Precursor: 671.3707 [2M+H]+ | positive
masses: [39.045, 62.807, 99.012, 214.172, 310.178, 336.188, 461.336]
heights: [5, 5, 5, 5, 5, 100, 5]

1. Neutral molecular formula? C15H24F3N3O2
2. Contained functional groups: amide, urea, pyrrolidine, trifluoromethyl
3. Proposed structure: CCC(=O)N1CCC(NC(=O)NC2CCCC(C(F)(F)F)C2)C1
4. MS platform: Bruker timsTOF Pro 2
5. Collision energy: 40 eV
6. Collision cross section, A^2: 238.2
